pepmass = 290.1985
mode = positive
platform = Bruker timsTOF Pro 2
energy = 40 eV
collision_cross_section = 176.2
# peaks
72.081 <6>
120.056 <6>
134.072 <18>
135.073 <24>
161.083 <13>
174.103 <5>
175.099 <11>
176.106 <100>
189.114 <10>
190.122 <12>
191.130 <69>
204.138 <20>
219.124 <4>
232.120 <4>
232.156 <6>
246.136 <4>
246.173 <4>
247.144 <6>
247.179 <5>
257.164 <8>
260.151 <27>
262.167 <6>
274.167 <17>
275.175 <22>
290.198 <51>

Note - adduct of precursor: [M+H]+. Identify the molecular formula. C15H23N5O. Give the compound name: 7-tert-butyl-N,N-diethyl-2-methyl-[1,2,4]triazolo[1,5-a]pyrimidine-5-carboxamide. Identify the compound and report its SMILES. CCN(CC)C(=O)c1cc(C(C)(C)C)n2nc(C)nc2n1.
